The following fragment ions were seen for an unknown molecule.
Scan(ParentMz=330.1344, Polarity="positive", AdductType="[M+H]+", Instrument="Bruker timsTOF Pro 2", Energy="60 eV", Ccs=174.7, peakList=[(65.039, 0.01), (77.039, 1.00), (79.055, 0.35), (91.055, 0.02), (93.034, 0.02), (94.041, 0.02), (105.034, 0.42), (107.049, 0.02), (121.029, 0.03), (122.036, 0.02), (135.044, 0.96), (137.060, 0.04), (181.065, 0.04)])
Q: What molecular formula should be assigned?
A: C18H19NO5
Q: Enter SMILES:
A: COC(=O)C(c1cccc(O)c1)N(C)Cc1cccc2c1OCO2
Q: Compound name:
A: methyl 2-{[(1,3-dioxaindan-4-yl)methyl](methyl)amino}-2-(3-hydroxyphenyl)acetate
